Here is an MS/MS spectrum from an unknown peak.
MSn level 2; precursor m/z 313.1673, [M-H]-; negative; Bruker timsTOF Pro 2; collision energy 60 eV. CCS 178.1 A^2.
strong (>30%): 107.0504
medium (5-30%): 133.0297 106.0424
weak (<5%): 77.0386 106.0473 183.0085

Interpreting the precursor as [M-H]- gives M = 313.1673 + 1.0073, i.e. 314.1746 Da.
29 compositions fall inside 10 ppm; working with C17H22N4O2 (+1.0 ppm; RDBE 9).
Fragment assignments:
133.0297 C8H5O2-, loss of C9H16N4
107.0504 C7H7O-, loss of C10H14N4O
106.0424 C5H4N3-, loss of C12H17NO2
77.0386 C6H5-, loss of C11H16N4O2
We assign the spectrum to 2-(2-hydroxyphenyl)-N-[1-(1-methyl-1H-pyrazol-4-yl)piperidin-3-yl]acetamide, formula C17H22N4O2, SMILES Cn1cc(N2CCCC(NC(=O)Cc3ccccc3O)C2)cn1.
